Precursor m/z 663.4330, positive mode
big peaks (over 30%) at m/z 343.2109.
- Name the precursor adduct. [2M+Na]+
- State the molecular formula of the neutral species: C17H28N4O2
- Deduce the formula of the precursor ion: C34H56N8NaO4+
- Formula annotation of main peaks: 343.2109 C17H28N4NaO2+
- What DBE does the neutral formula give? 6
- Instrument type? Bruker timsTOF Pro 2
- Energy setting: 40 eV
- Collision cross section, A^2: 262.7
